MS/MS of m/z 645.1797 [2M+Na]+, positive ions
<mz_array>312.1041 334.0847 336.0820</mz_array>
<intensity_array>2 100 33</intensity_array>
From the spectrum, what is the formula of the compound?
C13H15ClFN5O
Degree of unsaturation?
8
MS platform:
Bruker timsTOF Pro 2
Energy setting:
20 eV
CCS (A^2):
236.1
